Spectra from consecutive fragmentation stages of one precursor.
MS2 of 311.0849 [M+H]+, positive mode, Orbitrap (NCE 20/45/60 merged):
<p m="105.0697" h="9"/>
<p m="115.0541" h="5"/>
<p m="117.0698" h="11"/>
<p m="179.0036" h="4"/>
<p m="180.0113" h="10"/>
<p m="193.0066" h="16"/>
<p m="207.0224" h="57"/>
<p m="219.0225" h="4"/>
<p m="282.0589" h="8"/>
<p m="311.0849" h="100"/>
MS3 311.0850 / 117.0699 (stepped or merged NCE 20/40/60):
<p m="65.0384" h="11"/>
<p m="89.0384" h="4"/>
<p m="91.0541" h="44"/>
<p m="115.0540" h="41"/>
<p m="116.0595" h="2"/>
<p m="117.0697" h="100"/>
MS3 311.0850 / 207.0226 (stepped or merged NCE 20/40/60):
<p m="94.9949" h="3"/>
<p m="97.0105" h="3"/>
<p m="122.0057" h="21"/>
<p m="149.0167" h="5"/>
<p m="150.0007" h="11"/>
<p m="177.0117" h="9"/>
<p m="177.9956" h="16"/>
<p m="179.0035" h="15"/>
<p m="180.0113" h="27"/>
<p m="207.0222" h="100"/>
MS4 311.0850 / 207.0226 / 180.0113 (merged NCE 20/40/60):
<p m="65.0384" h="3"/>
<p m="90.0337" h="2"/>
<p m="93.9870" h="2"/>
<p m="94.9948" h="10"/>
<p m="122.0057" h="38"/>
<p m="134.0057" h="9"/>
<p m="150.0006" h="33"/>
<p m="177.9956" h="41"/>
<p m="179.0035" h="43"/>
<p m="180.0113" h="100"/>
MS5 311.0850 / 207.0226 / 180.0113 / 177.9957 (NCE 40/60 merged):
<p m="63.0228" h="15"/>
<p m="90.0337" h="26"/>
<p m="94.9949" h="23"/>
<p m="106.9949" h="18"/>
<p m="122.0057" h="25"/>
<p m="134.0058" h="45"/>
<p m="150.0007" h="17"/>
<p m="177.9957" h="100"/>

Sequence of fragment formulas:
C17H15N2O2S+, minus C8H6N2O2S gives C9H9+
C17H15N2O2S+, minus C8H8 gives C9H7N2O2S+, minus CHN gives C8H6NO2S+, minus H2 gives C8H4NO2S+
formula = C17H14N2O2S
smiles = c1ccc2c(c1)CCN(c1nc3cc4c(cc3s1)OCO4)C2
